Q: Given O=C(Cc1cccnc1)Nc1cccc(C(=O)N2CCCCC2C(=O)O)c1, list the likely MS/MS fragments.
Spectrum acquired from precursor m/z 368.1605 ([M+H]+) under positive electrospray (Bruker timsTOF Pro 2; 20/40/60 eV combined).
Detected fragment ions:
Minor [below 5%] | 166.066 167.073 197.072
Intermediate [5-30%] | 84.082 92.050 93.058 120.045 129.070 156.081 183.092 184.077 211.087 257.093 322.156 350.151
Dominant [above 30% of base peak] | 239.082 368.161
